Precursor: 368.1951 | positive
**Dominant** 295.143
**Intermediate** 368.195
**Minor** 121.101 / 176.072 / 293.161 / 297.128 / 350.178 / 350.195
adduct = [M+Na]+
formula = C19H27N3O3
fragments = 295.143 C16H20N2NaO2+
smiles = CNC(=O)CC1(O)CCCN(CC(=O)N2CCCc3ccccc32)C1
name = 2-{3-hydroxy-1-[2-oxo-2-(1,2,3,4-tetrahydroquinolin-1-yl)ethyl]piperidin-3-yl}-N-methylacetamide
instrument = Bruker timsTOF Pro 2
collision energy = 40 eV
ccs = 191.1
